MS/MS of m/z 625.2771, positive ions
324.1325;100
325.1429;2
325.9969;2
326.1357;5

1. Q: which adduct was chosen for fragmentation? [2M+Na]+
2. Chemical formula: C16H19N3O3
3. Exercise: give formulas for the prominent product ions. 324.1325 C16H19N3NaO3+
4. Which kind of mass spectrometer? Bruker timsTOF Pro 2
5. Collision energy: 40 eV
6. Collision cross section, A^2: 225.4
